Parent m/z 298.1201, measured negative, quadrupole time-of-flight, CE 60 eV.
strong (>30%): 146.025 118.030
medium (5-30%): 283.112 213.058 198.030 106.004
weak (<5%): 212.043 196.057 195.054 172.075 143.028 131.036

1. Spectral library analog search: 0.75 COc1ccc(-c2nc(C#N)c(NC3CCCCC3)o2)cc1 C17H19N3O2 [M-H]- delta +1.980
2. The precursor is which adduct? [M-H]-
3. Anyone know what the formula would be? C16H17N3O3
4. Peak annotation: 283.112 C16H15N2O3-; 146.025 C8H4NO2-; 143.028 C8H3N2O-; 106.004 C4N3O-
5. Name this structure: 2-(4-methoxyphenyl)-5-{[(oxolan-2-yl)methyl]amino}-1,3-oxazole-4-carbonitrile
6. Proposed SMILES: COc1ccc(-c2nc(C#N)c(NCC3CCCO3)o2)cc1
